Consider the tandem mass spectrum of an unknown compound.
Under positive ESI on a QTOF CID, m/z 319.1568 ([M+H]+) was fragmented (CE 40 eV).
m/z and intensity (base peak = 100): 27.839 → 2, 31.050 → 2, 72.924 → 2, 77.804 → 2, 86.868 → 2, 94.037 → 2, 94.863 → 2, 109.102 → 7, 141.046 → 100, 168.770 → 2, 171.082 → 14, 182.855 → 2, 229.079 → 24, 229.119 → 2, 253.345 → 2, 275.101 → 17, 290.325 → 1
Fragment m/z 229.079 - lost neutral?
C3H10N2O
From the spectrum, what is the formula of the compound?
C16H19FN4O2
rdbe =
9
Resolved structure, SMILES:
CCNC(=O)c1ccc(C)c(NC(=O)c2cnn(CCF)c2)c1
